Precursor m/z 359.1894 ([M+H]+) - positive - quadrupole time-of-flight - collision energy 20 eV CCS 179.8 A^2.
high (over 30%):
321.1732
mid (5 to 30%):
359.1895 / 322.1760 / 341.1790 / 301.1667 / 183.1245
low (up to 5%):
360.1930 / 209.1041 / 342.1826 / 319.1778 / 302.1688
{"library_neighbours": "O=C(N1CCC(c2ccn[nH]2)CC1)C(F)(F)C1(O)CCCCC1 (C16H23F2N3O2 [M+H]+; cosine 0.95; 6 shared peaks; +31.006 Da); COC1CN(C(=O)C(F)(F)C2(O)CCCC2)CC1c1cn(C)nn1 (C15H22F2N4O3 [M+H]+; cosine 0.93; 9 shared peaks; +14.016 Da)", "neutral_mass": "358.1816", "formula": "C16H24F2N4O3", "fragments": "341.1790 C16H23F2N4O2+; 183.1245 C8H15N4O+", "rdbe": "6", "smiles": "COC1CN(C(=O)C(F)(F)C2(O)CCCCC2)CC1c1cn(C)nn1"}
